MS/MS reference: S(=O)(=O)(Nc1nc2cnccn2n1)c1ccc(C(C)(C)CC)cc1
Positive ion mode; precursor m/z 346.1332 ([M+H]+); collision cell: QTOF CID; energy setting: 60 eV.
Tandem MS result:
+++ (> 30 %): [91.0548,135.0544]
++ (5–30 %): [77.0393 [C6H5+],105.0705,117.0705 [C9H9+],118.0778 [C9H10+],119.0857 [C9H11+],210.0778]
